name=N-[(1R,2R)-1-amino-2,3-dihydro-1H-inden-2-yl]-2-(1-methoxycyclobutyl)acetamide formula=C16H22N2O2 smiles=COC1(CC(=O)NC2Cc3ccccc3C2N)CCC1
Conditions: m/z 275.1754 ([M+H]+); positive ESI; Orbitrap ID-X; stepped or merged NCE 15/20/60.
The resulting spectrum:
67.0544,19 "C5H7+";85.0650,16 "C5H9O+";115.0547,14 "C9H7+";117.0578,9 "C8H7N+";130.0657,13 "C9H8N+";132.0811,94 "C9H10N+";226.1229,49 "C15H16NO+";258.1492,100 "C16H20NO2+".
